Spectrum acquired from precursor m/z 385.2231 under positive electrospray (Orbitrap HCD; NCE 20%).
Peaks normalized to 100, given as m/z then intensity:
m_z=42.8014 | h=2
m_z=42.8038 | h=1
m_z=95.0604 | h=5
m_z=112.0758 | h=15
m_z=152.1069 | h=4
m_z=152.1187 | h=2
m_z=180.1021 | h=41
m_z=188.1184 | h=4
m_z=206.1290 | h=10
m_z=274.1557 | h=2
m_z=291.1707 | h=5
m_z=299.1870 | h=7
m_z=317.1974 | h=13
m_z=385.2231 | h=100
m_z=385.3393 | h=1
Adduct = [M+H]+
Formula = C21H28N4O3
Precursor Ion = C21H29N4O3+
Fragments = 317.1974 C17H25N4O2+; 180.1021 C10H14NO2+; 112.0758 C6H10NO+
Smiles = O=C(Nc1ccccn1)C1CCN(C(=O)C2CCN(C(=O)C3CC3)CC2)CC1
